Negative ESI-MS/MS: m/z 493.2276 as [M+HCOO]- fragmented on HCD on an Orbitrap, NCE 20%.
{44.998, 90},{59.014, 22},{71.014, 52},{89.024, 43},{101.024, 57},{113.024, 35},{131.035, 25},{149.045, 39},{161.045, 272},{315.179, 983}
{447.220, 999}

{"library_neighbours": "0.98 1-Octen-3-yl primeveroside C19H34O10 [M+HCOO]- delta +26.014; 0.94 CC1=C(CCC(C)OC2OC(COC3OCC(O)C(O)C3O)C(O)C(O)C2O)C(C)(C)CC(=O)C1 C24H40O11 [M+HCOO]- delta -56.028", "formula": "C21H36O10", "precursor_ion": "C22H37O12-", "fragments": "161.045 C6H9O5-; 101.024 C4H5O3-; 89.024 C3H5O3-; 71.014 C3H3O2-; 44.998 CHO2-", "rdbe": "4", "class": "Lipids and lipid-like molecules > Fatty Acyls > Fatty acyl glycosides", "np_class": "Terpenoids / Monoterpenoids", "smiles": "C=CC(C)(CCC=C(C)C)OC1OC(COC2OCC(O)C(O)C2O)C(O)C(O)C1O", "name": "(R)-Linalyl beta-vicianoside", "reported_from": "Vincetoxicum mongolicum"}
